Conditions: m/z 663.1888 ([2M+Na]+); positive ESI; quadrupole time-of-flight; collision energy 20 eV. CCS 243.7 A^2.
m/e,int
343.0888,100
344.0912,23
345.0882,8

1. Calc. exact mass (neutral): 320.0995
2. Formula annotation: C16H17FN2O2S
